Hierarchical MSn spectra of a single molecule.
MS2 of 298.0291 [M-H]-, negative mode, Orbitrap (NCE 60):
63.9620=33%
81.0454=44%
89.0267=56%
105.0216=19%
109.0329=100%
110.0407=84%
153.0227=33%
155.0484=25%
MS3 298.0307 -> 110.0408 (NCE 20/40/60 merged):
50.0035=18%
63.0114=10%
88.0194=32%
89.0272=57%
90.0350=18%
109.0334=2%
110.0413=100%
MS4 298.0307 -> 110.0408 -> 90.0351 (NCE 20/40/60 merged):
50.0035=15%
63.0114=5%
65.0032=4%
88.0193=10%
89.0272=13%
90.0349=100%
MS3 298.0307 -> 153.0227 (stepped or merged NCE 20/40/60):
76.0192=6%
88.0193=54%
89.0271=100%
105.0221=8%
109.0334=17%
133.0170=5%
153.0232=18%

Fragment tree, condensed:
C11H9FN3O4S- -(C5H4N2O4S)-> C6H5FN- -(FH)-> C6H4N-
Formula: C11H10FN3O4S. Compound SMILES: Cn1cc(S(=O)(=O)Nc2ccc(C(=O)O)cc2F)cn1.
